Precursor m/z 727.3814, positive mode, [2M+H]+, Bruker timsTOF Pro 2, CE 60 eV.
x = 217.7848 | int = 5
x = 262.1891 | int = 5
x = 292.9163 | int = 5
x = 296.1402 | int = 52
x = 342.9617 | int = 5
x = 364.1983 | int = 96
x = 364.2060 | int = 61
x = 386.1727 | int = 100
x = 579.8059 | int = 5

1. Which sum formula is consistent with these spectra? C20H29NO3S
